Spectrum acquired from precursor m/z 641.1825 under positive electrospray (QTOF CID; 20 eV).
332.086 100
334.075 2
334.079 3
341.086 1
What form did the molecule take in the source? [2M+Na]+. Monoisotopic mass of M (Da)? 309.0970. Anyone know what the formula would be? C14H19N3OS2.
